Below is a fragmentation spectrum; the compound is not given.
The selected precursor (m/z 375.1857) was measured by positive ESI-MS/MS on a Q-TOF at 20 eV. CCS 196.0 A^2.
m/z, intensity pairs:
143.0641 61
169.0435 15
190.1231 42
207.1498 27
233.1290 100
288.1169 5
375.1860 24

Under [M+H]+, neutral M equals 375.1857 - 1.0073 = 374.1784 Da.
Candidate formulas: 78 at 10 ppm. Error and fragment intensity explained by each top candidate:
C12H26N10S2 +0.2 ppm, 100%
C19H26N4O2S +2.1 ppm, 100%
C14H27ClN8S +4.4 ppm, 100%
C16H24F2N4O4 +5.0 ppm, 100%
Tie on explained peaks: C19H26N4O2S vs C12H26N10S2. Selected C19H26N4O2S at +2.1 ppm, RDBE 9.
Fragment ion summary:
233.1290 C13H17N2O2+, loss of C6H10N2S
207.1498 C12H19N2O+, loss of C7H8N2OS
190.1231 C12H16NO+, loss of C7H11N3OS
169.0435 C7H9N2OS+, loss of C12H18N2O
143.0641 C6H11N2S+, loss of C13H16N2O2
These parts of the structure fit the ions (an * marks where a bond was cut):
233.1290 *C(=O)NC(CN1CCOCC1)c1ccccc1
207.1498 *NC(CN1CCOCC1)c1ccccc1
190.1231 *C(CN1CCOCC1)c1ccccc1
169.0435 *C(=O)Nc1ncc(C(C)C)s1
Which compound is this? 1-[2-(morpholin-4-yl)-1-phenylethyl]-3-[5-(propan-2-yl)-1,3-thiazol-2-yl]urea, C19H26N4O2S, SMILES C(CN1CCOCC1)(NC(=O)Nc1ncc(C(C)C)s1)c1ccccc1.
Note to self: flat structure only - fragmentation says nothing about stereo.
